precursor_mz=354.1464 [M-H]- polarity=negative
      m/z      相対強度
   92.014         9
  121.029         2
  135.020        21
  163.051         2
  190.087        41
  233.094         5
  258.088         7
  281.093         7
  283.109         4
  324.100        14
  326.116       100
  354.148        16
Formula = C19H21N3O4
Fragments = 326.116 C17H16N3O4-; 324.100 C17H14N3O4-; 283.109 C16H15N2O3-; 281.093 C16H13N2O3-; 233.094 C12H13N2O3-; 190.087 C11H12NO2-; 135.020 C6H3N2O2-; 92.014 C5H2NO-
Groups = amide, benzene ring, pyridine, morpholine
Smiles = CCOc1cccc(NC(=O)c2ccc(C(=O)N3CCOCC3)cc2)n1
Name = N-(6-ethoxypyridin-2-yl)-4-(morpholine-4-carbonyl)benzamide
Instrument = Bruker timsTOF Pro 2
Collision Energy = 40 eV
Ccs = 198.5
